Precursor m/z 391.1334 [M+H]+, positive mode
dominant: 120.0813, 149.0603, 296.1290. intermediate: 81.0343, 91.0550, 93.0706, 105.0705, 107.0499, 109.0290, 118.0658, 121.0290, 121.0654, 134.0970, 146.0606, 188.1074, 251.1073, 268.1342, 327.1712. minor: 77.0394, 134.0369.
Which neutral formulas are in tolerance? C12H20ClFN10S (-1.1 ppm), C15H18F4N6S (+2.9 ppm), C19H22N2O5S (+3.0 ppm), C25H17F3O (+7.6 ppm); 150 CHNOPSFCl formulas within 10 ppm
Suggest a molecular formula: C19H22N2O5S
Annotate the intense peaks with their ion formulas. 296.1290 C18H18NO3+, 149.0603 C9H9O2+, 120.0813 C8H10N+
Structure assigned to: 3-methyl-N-({2-[(methylsulfamoyl)methyl]phenyl}methyl)-2,3-dihydro-1,4-benzodioxine-2-carboxamide
Inferred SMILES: c12ccccc1OC(C(=O)NCc1ccccc1CS(=O)(=O)NC)C(C)O2
Instrument: Bruker timsTOF Pro 2
Which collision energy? stepped 20/40/60 eV
Collision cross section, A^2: 187.1
